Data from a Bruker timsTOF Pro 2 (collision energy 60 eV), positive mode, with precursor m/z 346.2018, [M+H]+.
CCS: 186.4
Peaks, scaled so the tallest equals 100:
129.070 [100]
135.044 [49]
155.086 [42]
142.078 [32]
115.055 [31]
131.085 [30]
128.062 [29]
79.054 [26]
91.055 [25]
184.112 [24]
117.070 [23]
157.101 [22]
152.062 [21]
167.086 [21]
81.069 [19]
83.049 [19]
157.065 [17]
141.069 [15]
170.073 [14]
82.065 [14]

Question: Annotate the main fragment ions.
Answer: 155.086 C12H11+; 135.044 C8H7O2+; 129.070 C10H9+
Question: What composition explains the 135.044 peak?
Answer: C8H7O2+
Question: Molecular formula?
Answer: C20H27NO4
Question: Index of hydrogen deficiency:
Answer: 8
Question: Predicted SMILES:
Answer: O=C(O)c1ccccc1CC1CCN(C(=O)CCC2CCOC2)CC1
